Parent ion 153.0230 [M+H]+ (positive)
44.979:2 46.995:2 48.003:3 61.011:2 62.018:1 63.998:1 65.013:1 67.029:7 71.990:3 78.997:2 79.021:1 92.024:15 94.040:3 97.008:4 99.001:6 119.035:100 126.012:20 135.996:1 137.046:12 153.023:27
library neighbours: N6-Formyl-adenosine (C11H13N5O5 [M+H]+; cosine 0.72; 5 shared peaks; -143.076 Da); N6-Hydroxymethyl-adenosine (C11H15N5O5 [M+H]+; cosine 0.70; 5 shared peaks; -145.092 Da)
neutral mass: 152.0157
formula: C5H4N4S
class: Imidazopyrimidines / Purines and purine derivatives
smiles: Sc1ncnc2nc[nH]c12
name: mercaptopurine
instrument: Orbitrap ID-X
collision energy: NCE 45
